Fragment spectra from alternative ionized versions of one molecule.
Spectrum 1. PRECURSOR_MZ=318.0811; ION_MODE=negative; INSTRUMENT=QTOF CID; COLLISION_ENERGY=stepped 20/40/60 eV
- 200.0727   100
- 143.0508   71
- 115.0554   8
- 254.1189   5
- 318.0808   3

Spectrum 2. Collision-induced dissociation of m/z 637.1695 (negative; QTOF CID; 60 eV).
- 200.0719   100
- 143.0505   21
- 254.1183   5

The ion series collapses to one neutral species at 319.0884 from 318.0811 as [M-H]-; 319.0884 from 637.1695 as [2M-H]-.
Neutral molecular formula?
C16H17NO4S
Major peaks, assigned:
from the [2M-H]- precursor, 254.1183 C16H16NO2-; 200.0719 C12H10NO2-; 143.0505 C10H7O-
SMILES:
CN(C(=O)c1cc2ccccc2cc1O)C1CCS(=O)(=O)C1
